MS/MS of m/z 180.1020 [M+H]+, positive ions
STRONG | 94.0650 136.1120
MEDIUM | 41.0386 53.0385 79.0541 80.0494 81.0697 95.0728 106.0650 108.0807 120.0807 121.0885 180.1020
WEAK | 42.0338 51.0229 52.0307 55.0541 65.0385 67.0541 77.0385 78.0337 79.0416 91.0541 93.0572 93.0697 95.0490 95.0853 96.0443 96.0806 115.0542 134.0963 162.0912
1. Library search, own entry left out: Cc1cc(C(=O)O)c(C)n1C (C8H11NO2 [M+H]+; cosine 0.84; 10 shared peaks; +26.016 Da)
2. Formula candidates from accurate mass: C10H13NO2 (+0.5 ppm)
3. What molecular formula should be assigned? C10H13NO2
4. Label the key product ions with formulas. 136.1120 C9H14N+, 121.0885 C8H11N+, 108.0807 C7H10N+, 95.0728 C6H9N+, 94.0650 C6H8N+
5. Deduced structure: Cc1cc(C(=O)O)c(C)n1C1CC1
6. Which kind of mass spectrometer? Orbitrap ID-X, MSn scans merged into one pseudo-MS2
7. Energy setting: stepped or merged NCE 20/30/40/60
